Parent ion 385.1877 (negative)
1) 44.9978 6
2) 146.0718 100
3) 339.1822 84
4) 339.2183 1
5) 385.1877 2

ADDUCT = [M+HCOO]-
CANDIDATE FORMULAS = C11H28N6O4S (+0.7 ppm), C19H24N4O2 (-1.3 ppm), C10H26FN8O2P (-1.6 ppm), C13H30Cl2N6 (-4.1 ppm); 19 CHNOPSFCl formulas within 5 ppm
FORMULA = C19H24N4O2
FRAGMENTS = 339.1822 C19H23N4O2-; 146.0718 C8H8N3-
GROUPS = urea, pyridine, imidazole
SMILES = Cc1cc(NC(=O)NC2C3CCOC3C23CCCC3)cn2ccnc12
INSTRUMENT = Orbitrap ID-X
COLLISION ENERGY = stepped or merged NCE 15/20/60
